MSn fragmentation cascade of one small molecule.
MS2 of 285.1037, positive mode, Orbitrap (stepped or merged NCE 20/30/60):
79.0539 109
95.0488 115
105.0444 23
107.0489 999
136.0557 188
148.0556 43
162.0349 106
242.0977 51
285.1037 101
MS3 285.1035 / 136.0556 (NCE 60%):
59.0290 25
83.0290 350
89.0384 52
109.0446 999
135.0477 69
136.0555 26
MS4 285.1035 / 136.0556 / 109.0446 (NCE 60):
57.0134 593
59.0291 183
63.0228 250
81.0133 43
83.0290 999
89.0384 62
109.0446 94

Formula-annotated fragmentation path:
C16H14FN2O2+, minus C8H7NO2 gives C8H7FN+, minus CHN gives C7H6F+
Name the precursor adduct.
[M+H]+
Formula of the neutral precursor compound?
C16H13FN2O2
Annotation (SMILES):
O=C(NCc1cccc(O)c1)c1cc2cc(F)ccc2[nH]1
